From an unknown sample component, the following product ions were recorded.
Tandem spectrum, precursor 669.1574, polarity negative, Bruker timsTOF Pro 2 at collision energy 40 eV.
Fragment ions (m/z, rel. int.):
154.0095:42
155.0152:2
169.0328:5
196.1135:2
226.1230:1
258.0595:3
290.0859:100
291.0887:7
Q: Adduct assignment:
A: [2M-H]-
Q: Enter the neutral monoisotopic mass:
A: 335.0827
Q: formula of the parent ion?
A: C32H33N2O10S2-
Q: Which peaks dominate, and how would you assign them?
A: 290.0859 C15H16NO3S-, 169.0328 C8H9O2S-, 154.0095 C7H6O2S-
Q: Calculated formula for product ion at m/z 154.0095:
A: C7H6O2S-
Q: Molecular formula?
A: C16H17NO5S
Q: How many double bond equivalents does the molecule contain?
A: 9
Q: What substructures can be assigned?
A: carboxylic acid; methoxy; aniline nitrogen; sulfonamide; benzene ring
Q: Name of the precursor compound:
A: 2-{3-[(2-methoxyphenyl)(methyl)sulfamoyl]phenyl}acetic acid
Q: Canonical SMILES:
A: COc1ccccc1N(C)S(=O)(=O)c1cccc(CC(=O)O)c1
